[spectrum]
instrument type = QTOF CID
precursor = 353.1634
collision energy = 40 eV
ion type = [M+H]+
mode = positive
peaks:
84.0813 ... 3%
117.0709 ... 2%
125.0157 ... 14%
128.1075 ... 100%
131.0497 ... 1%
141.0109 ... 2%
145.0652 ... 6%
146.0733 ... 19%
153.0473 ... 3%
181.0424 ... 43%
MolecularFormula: C18H25ClN2O3. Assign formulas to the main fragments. 181.0424 C10H10ClO+; 153.0473 C9H10Cl+; 145.0652 C10H9O+; 128.1075 C7H14NO+; 125.0157 C7H6Cl+. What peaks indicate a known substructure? 125.0157 = chlorobenzyl. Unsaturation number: 7. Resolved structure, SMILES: CC(C)(C(=O)NC1CCCOc2cc(Cl)ccc21)N1CCOCC1.
